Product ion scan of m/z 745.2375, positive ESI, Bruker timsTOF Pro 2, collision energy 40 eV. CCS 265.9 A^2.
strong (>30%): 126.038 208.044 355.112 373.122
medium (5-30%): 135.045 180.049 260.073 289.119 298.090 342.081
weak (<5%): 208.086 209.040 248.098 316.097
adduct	[2M+H]+
formula	C19H20N2O4S
smiles	CN(Cc1ccc(C(=O)O)cc1)C(=O)C1CC(=O)N(C)C1c1cccs1
